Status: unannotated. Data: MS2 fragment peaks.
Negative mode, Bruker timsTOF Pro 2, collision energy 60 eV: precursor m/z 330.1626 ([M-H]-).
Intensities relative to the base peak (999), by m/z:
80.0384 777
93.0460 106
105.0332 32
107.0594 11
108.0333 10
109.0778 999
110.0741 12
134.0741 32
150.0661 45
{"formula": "C18H22FN3O2", "rdbe": "9", "groups": "amide, benzene ring, pyrazole, aryl fluoride", "smiles": "CCCc1[nH]ncc1C(=O)NCC1CCOC1c1ccc(F)cc1"}
